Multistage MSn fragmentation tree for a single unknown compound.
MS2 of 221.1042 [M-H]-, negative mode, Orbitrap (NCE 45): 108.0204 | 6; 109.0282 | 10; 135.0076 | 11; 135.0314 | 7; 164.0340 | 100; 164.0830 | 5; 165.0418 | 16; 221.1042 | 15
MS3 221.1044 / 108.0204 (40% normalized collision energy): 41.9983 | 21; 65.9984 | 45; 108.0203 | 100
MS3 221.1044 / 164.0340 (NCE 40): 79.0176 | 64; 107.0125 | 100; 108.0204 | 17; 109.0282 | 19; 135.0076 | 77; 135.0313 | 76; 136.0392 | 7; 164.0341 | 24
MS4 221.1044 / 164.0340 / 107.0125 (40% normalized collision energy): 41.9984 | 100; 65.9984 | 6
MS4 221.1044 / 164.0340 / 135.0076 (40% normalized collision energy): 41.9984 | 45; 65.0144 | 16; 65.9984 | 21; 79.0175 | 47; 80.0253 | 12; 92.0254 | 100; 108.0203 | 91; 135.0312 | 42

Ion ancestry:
C10H13N4O2-, minus C4H9 gives C6H4N4O2-, minus C2H3NO gives C4HN3O-
C10H13N4O2-, minus C4H9 gives C6H4N4O2-, minus CH3N gives C5HN3O2-
Formula: C10H14N4O2
Name: 3-Isobutyl-1-methylxanthine
Smiles: CC(C)Cn1c(=O)n(C)c(=O)c2[nH]cnc21
